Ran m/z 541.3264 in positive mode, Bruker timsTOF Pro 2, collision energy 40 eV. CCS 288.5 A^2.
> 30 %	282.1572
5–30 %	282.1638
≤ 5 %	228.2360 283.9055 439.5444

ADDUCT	[2M+Na]+
FORMULA	C15H21N3O
FRAGMENTS	282.1572 C15H21N3NaO+
